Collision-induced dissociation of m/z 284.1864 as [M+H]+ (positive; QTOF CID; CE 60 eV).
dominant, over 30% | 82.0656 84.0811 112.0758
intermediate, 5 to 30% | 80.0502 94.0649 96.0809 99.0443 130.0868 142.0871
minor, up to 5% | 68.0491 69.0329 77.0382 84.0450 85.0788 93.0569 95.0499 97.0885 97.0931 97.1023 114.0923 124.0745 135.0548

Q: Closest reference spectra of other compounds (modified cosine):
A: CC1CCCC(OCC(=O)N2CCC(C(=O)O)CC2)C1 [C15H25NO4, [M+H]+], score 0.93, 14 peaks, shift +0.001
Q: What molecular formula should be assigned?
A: C15H25NO4
Q: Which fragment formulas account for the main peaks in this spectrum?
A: 142.0871 C7H12NO2+, 130.0868 C6H12NO2+, 112.0758 C6H10NO+, 99.0443 C5H7O2+, 94.0649 C6H8N+, 84.0811 C5H10N+, 82.0656 C5H8N+, 80.0502 C5H6N+
Q: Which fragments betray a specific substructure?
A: 84.0811 = tetrahydropyridinium (piperidine type)
Q: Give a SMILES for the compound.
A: OC(=O)C1CCN(C(=O)COC2CCCCC2C)CC1
Q: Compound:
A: 1-{2-[(2-methylcyclohexyl)oxy]acetyl}piperidine-4-carboxylic acid
